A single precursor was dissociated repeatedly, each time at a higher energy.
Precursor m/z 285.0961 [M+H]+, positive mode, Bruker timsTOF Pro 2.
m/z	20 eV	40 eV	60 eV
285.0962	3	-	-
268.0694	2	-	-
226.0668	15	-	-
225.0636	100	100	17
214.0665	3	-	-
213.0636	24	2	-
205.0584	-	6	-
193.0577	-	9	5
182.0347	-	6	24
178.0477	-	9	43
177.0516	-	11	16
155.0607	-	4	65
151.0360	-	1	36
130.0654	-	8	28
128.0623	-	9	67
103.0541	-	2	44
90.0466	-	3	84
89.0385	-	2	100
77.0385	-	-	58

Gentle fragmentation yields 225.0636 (C11H8F3N2+) as the main ion, while stronger fragmentation makes 89.0385 (C7H5+) the main ion.
Q: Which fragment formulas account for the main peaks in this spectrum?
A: 225.0636 C11H8F3N2+; 213.0636 C10H8F3N2+; 155.0607 C10H7N2+; 89.0385 C7H5+; 77.0385 C6H5+
Q: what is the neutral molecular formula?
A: C12H11F3N4O
Q: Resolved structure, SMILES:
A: c1(-n2ccc(C(F)(F)F)n2)ccc(CNC(N)=O)cc1
